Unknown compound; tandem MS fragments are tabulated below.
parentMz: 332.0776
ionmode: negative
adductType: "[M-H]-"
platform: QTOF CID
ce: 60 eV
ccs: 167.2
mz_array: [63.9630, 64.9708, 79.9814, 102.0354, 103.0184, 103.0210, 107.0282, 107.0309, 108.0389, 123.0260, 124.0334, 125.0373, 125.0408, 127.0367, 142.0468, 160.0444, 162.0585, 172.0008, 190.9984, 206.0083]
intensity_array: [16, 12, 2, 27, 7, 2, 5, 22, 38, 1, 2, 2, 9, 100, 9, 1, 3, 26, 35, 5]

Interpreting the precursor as [M-H]- gives M = 332.0776 + 1.0073, i.e. 333.0849 Da.
71 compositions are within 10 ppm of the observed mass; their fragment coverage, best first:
C14H17F2NO4S +0.7 ppm, 98%
C8H18F2N5O3PS +3.8 ppm, 92%
C12H11F4N5O2 0.0 ppm, 91%
C13H15F3N3O2P -1.6 ppm, 91%
The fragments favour C14H17F2NO4S (+0.7 ppm; RDBE 6).
Peak-by-peak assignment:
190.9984 C7H5F2O2S-, loss of C7H11NO2
127.0367 C7H5F2-, loss of C7H11NO4S
64.9708 HO2S-, loss of C14H15F2NO2
63.9630 O2S-, loss of C14H16F2NO2
Fragment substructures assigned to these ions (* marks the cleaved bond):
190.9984 *S(=O)(=O)c1cccc(C(F)F)c1
127.0367 *c1cccc(C(F)F)c1
The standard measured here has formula C14H17F2NO4S and structure O=C(O)CC1CCCCN1S(=O)(=O)c1cccc(C(F)F)c1.
